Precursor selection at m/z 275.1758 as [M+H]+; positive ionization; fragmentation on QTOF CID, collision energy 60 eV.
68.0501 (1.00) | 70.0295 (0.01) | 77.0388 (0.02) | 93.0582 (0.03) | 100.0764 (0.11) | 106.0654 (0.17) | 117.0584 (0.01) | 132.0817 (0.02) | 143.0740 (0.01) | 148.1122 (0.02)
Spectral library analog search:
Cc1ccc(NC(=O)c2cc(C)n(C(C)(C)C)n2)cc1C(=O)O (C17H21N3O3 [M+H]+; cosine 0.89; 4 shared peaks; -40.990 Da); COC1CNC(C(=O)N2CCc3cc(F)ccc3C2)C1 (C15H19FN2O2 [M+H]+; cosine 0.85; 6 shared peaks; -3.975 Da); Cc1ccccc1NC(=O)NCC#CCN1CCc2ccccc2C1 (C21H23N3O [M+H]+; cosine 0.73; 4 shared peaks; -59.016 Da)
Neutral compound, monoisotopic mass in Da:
274.1681
Which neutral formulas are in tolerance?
C9H22N8S (-1.1 ppm), C16H22N2O2 (+1.4 ppm), C15H27ClO2 (-5.2 ppm); 8 CHNOPSFCl formulas within 10 ppm
Formula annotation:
C16H22N2O2
Fragment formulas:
106.0654 C7H8N+; 100.0764 C5H10NO+; 68.0501 C4H6N+
Contained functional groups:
amide; methoxy; secondary amine; benzene ring; pyrrolidine
Structure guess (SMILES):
C1(OC)CNC(C(=O)N2CC(C)(C)c3ccccc32)C1
